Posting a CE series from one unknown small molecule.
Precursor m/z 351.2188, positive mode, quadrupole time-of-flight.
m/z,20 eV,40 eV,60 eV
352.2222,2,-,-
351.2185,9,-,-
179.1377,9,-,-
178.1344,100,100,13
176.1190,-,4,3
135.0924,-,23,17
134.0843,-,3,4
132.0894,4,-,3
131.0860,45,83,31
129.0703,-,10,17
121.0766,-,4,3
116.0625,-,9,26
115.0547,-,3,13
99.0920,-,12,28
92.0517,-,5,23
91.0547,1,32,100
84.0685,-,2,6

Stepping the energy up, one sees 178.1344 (C10H16N3+) lose its lead to 91.0547 (C7H7+).
Q: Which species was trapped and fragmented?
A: [M+H]+
Q: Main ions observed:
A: 178.1344 C10H16N3+; 135.0924 C8H11N2+; 131.0860 C10H11+; 129.0703 C10H9+; 116.0625 C9H8+; 115.0547 C9H7+; 99.0920 C5H11N2+; 92.0517 C6H6N+
Q: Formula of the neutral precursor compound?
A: C21H26N4O
Q: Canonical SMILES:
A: C1CC1C(NC(=O)N1CCN(Cc2ccccn2)CC1)c1ccccc1
